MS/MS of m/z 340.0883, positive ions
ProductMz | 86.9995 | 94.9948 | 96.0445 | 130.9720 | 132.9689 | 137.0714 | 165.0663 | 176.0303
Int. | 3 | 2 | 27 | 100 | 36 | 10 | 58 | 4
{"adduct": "[M+H]+", "neutral_mass": "339.0808", "candidate_formulas": "C15H18ClN3O2S (+0.6 ppm), C14H23Cl2NO2S (-4.8 ppm), C9H20ClF2N3O4S (-6.2 ppm), C10H10FN9O4 (-8.7 ppm); 91 CHNOPSFCl formulas within 10 ppm", "formula": "C15H18ClN3O2S", "fragments": "165.0663 C8H9N2O2+; 130.9720 C5H4ClS+; 96.0445 C5H6NO+", "groups": "amide, thiophene, pyrimidine, aryl chloride", "smiles": "CCN(Cc1ccc(Cl)s1)C(=O)Cc1c(C)nc(C)[nH]c1=O", "instrument": "Bruker timsTOF Pro 2", "collision_energy": "stepped 20/40/60 eV", "ccs": "175.9"}
